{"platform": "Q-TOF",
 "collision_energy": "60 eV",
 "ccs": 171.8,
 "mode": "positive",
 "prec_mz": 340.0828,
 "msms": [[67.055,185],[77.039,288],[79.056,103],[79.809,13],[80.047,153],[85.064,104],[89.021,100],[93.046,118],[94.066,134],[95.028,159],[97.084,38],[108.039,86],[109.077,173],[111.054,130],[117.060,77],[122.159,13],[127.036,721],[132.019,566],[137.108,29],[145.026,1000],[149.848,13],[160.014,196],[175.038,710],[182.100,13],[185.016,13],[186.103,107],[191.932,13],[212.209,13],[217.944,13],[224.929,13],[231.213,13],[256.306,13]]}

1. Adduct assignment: [M+H]+
2. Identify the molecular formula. C13H16F3NO4S
3. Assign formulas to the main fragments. 175.038 C8H6F3O+, 145.026 C7H4F3+, 132.019 C6H3F3+, 127.036 C7H5F2+, 85.064 C5H9O+, 67.055 C5H7+
4. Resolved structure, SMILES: COc1cc(C(F)(F)F)cc(S(=O)(=O)NC2CCCOC2)c1
